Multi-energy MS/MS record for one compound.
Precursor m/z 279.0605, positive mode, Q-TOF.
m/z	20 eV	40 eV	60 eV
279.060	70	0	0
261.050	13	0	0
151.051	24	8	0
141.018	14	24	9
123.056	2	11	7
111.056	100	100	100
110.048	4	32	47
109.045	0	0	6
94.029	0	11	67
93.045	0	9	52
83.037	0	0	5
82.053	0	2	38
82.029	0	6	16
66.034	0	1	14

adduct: [M+H]+
formula: C13H11FN2O2S
smiles: O=C(CSc1ccc(F)cc1)Nc1ncccc1O
name: 2-[(4-fluorophenyl)sulfanyl]-N-(3-hydroxypyridin-2-yl)acetamide
